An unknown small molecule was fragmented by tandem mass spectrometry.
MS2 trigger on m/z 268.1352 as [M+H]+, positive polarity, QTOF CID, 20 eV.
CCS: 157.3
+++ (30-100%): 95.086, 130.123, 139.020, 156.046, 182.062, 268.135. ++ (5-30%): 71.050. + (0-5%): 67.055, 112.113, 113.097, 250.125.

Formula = C14H18FNO3
Name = 2-fluoro-6-hydroxy-N-[1-(oxolan-2-yl)propan-2-yl]benzamide
Smiles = CC(CC1CCCO1)NC(=O)c1c(O)cccc1F
